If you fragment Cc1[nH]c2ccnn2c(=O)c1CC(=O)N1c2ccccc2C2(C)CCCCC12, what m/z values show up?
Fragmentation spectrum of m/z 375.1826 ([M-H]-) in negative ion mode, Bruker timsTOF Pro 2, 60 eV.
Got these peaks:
# tall (30-100%)
160.0519 [C8H6N3O-]
# medium (5-30%)
106.0413 [C5H4N3-] 131.0378 132.0454 [C8H6NO-] 156.0824 [C11H10N-] 184.1134 [C13H14N-] 186.1285 [C13H16N-] 188.0473 [C9H6N3O2-]
# short (0-5%)
65.0157 90.0344 [C6H4N-] 92.0518 [C6H6N-] 104.0509 [C7H6N-] 130.0663 [C9H8N-] 132.0564 [C7H6N3-] 169.0882 [C12H11N-] 170.0994 [C12H12N-] 187.0386 [C9H5N3O2-]
Collision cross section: 187.5
